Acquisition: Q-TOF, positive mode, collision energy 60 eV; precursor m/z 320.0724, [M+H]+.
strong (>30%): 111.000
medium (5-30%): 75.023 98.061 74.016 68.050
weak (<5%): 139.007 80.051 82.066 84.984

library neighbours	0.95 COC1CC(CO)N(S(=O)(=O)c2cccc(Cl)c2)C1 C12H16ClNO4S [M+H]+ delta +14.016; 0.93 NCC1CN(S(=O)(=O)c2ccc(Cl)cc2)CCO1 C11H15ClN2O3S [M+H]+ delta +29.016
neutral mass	319.0645
candidate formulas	C13H18ClNO4S (+1.9 ppm), C9H17ClF2N3O3P (-4.0 ppm), C11H14F5NO2S (-4.4 ppm), C10H13F4NO6 (-8.7 ppm); 73 CHNOPSFCl formulas within 10 ppm
formula	C13H18ClNO4S
precursor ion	C13H19ClNO4S+
smiles	COCC1CC(OC)CN1S(=O)(=O)c1cccc(Cl)c1
